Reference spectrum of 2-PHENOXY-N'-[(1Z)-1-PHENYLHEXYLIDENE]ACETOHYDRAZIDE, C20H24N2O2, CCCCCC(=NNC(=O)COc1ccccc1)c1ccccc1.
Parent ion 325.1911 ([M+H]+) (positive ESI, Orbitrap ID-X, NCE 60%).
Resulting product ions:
strong (>30%): 104.0497 95.0493
medium (5-30%): 91.0544 132.0812 55.0543 118.0654 105.0450 129.0702 43.0543 107.0494 174.1285 130.0655 79.0543 120.0811 115.0545 117.0702
